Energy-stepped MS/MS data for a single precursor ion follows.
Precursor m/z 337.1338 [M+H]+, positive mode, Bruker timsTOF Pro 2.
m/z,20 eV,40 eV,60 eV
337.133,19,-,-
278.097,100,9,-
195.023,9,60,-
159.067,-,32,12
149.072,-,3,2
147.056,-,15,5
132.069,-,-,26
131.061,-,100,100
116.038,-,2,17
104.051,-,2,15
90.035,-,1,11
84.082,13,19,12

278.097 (C13H16N3O2S+) dominates at low energy and 131.061 (C8H7N2+) at high energy.
FORMULA: C15H20N4O3S
SMILES: CNC(=O)C1CCCCN1S(=O)(=O)c1ccc2c(c1)ncn2C
NAME: N-methyl-1-[(1-methyl-1H-1,3-benzodiazol-5-yl)sulfonyl]piperidine-2-carboxamide
